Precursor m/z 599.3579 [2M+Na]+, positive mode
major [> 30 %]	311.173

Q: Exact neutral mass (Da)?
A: 288.1838
Q: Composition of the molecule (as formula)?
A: C17H24N2O2
Q: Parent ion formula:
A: C34H48N4NaO4+
Q: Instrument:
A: Bruker timsTOF Pro 2
Q: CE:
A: 20 eV
Q: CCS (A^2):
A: 242.2
